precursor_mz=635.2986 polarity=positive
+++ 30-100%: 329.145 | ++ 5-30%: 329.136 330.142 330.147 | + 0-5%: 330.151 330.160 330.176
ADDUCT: [2M+Na]+
NEUTRAL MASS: 306.1544
FORMULA: C17H20F2N2O
PRECURSOR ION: C34H40F4N4NaO2+
RDBE: 8
INSTRUMENT: Bruker timsTOF Pro 2
COLLISION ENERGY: 40 eV
CCS: 258.2
